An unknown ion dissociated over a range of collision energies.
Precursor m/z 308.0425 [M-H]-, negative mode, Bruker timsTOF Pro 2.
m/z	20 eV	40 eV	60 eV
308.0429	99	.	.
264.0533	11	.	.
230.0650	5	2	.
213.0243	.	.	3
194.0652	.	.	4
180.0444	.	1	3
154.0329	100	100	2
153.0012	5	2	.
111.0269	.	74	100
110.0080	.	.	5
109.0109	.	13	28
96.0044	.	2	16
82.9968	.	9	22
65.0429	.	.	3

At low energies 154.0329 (C7H8NOS-) dominates the spectrum; 111.0269 (C6H7S-) does so at high energies.
Fragments	264.0533 C13H14NOS2-; 154.0329 C7H8NOS-; 111.0269 C6H7S-; 109.0109 C6H5S-; 96.0044 C5H4S-; 82.9968 C4H3S-
Formula	C14H15NO3S2
Smiles	Cc1cc(C(=O)NC(CC(=O)O)c2cccs2)c(C)s1
Name	3-[(2,5-dimethylthiophen-3-yl)formamido]-3-(thiophen-2-yl)propanoic acid
